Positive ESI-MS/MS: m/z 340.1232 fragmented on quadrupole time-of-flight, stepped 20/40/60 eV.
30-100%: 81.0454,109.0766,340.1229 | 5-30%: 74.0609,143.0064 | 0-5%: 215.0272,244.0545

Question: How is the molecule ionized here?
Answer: [M+H]+
Question: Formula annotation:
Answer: C16H19ClFN3O2
Question: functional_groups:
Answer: amide; alcohol; benzene ring; pyrazole; aryl fluoride; aryl chloride
Question: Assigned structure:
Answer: CCn1cc(CN(CCO)C(=O)Cc2c(F)cccc2Cl)cn1
